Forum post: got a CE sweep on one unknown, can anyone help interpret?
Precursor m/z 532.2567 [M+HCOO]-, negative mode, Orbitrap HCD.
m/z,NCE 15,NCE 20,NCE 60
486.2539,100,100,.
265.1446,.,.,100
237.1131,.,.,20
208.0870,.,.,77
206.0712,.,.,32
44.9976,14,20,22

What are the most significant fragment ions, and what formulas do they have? 208.0870 C13H10N3-. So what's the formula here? C28H33N5O3. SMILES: CCN(CC)c1ncnc2c(-c3ccccc3)cn(CC(=O)NCCc3ccc(OC)c(OC)c3)c12.
